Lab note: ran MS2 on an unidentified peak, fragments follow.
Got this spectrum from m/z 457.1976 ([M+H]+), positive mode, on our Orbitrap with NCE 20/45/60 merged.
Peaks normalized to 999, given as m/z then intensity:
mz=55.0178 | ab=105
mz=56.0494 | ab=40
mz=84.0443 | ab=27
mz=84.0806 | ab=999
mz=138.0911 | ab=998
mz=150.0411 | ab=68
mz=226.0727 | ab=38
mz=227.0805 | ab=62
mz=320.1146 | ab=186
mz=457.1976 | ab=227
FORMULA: C25H24N6O3
SMILES: C1C(n2c(=O)n(-c3ccc(Oc4ccccc4)cc3)c3c(N)ncnc32)CCCN1C(=O)C=C
